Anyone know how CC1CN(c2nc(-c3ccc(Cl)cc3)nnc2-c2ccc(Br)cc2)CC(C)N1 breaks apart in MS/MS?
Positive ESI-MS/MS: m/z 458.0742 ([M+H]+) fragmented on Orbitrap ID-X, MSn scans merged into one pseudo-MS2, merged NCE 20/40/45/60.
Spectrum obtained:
dominant (>30%):
56.049 [C3H6N+] 128.049 138.010 181.960 182.955 221.966 401.016 [C18H15BrClN4+] 458.074 [C21H22BrClN5+]
intermediate (5-30%):
58.065 [C3H8N+] 70.065 [C4H8N+] 76.031 [C6H4+] 83.060 [C4H7N2+] 84.080 [C5H10N+] 113.107 [C6H13N2+] 146.060 220.971 234.986 264.012 293.059 [C16H10ClN4+] 345.974 [C15H10BrClN3+]
